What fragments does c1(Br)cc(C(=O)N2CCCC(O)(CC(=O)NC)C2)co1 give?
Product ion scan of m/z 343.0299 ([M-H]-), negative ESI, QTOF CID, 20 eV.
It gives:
72.046 10%
78.919 100%
190.052 6%
269.978 47%
271.970 5%
272.980 6%
CCS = 168.7
